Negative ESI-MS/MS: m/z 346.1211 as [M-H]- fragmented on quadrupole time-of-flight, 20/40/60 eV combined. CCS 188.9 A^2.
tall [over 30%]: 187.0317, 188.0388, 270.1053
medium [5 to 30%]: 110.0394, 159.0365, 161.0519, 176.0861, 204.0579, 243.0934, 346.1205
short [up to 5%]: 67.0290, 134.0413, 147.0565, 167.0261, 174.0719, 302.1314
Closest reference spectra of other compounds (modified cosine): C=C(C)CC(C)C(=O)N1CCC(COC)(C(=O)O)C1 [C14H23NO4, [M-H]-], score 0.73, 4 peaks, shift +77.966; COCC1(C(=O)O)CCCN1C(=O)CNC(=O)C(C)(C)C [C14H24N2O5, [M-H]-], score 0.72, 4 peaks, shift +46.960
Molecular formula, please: C17H18FN3O4
Structure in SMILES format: COCC1(C(=O)O)CCCN1C(=O)c1cncn1-c1ccc(F)cc1
